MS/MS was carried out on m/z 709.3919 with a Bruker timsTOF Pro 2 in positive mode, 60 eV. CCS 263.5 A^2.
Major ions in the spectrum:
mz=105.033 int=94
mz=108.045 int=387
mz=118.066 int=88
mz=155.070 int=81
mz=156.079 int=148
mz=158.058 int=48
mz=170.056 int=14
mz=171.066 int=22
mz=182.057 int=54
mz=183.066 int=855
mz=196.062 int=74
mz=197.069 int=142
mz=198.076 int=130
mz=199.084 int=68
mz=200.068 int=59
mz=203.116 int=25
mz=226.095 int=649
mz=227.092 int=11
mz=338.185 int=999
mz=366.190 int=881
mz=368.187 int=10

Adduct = [2M+Na]+
Formula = C18H25N5O2
Precursor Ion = C36H50N10NaO4+
Groups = amide; alcohol; benzene ring
Smiles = CN(Cc1nnn(CC(O)CC2CCCC2)n1)C(=O)c1ccccc1
